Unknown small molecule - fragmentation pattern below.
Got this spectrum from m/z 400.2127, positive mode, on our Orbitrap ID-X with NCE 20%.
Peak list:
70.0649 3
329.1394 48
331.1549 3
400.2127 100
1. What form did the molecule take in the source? [M+H]+
2. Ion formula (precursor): C24H26N5O+
3. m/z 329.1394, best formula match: C20H17N4O+
4. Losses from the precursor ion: C4H9N (pyrrolidine) to 329.1394
5. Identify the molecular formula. C24H25N5O
6. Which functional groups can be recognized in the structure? tertiary amine; benzene ring; pyrrolidine; pyrazole; pyrimidine
7. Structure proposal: Cc1ccc(-n2ncc3c(=O)n(-c4ccc(CN5CCCC5)cc4)c(C)nc32)cc1
